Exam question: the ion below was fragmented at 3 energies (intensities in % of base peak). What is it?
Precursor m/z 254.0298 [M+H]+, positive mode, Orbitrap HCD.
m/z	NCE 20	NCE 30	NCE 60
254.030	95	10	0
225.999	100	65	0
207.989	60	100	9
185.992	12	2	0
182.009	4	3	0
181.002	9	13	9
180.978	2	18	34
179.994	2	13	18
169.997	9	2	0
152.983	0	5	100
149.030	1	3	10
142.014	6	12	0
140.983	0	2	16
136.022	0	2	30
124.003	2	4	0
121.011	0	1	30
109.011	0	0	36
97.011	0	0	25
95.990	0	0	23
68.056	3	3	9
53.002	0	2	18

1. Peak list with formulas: 225.999 C9H8NO2S2+; 207.989 C9H6NOS2+; 181.002 C8H7NS2+; 180.978 C8H5OS2+; 179.994 C8H6NS2+; 109.011 C6H5S+; 95.990 C4H2NS+; 53.002 C3HO+
2. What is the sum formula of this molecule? C11H11NO2S2
3. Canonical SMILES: CCOC(=O)c1c(-c2cccs2)csc1N
